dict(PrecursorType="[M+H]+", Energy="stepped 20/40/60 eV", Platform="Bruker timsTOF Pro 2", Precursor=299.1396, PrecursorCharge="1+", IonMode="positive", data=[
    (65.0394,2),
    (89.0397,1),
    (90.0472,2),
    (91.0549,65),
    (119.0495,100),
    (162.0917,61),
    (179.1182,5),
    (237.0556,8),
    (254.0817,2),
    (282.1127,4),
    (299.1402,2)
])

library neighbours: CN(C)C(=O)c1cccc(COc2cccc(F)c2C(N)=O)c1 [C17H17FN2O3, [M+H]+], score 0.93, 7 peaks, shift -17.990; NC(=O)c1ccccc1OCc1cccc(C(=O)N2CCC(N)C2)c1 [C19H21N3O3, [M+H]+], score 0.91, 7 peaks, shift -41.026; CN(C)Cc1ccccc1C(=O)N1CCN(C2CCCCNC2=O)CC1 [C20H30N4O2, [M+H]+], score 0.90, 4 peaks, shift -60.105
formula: C17H18N2O3
fragments: 162.0917 C10H12NO+, 119.0495 C8H7O+, 91.0549 C7H7+
smiles: CN(C)C(=O)c1cccc(COc2ccccc2C(N)=O)c1
name: 3-[(2-carbamoylphenoxy)methyl]-N,N-dimethylbenzamide
